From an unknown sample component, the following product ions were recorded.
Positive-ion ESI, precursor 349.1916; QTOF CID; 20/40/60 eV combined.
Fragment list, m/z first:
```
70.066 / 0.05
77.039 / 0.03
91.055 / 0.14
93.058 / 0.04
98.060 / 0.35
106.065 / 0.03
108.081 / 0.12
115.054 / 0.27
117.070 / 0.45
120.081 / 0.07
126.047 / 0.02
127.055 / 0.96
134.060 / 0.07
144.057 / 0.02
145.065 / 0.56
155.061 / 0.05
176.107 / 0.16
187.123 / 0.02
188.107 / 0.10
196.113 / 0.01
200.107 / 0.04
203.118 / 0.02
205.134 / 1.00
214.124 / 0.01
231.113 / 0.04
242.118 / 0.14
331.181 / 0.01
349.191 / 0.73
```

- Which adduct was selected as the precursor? [M+H]+
- Empirical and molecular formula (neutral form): C22H24N2O2
- Functional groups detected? amide, benzene ring, pyrrolidine
- Canonical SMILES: c1ccccc1N(C)C(=O)C1CCN(C(=O)C2CC2c2ccccc2)C1
